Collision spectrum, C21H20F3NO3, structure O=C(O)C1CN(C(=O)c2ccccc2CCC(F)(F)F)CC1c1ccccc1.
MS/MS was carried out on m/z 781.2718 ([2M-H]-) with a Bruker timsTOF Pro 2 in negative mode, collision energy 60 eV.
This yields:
major (>30%) | 117.0708 [C9H9-], 176.0512 [C10H7FNO-], 286.1255, 390.1326 [C21H19F3NO3-]
moderate (5-30%) | 156.0451 [C10H6NO-], 196.0581 [C10H8F2NO-], 306.1305 [C20H17FNO-]
Collision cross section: 271.4
